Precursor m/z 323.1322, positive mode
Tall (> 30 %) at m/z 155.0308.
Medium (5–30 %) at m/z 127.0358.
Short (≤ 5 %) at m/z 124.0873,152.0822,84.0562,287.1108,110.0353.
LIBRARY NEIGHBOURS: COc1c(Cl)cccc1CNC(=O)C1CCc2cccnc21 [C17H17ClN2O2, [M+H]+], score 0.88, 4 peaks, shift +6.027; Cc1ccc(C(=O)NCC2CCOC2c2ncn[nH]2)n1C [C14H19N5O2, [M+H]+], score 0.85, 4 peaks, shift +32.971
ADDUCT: [M+H]+
FORMULA: C15H16F2N4O2
FRAGMENTS: 155.0308 C8H5F2O+; 152.0822 C7H10N3O+; 127.0358 C7H5F2+; 124.0873 C6H10N3+; 84.0562 C3H6N3+
SMILES: c1c(F)c(C)cc(C(=O)NC2CCOC2c2nc(C)n[nH]2)c1F
INSTRUMENT: Bruker timsTOF Pro 2
COLLISION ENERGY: 40 eV
CCS: 169.4
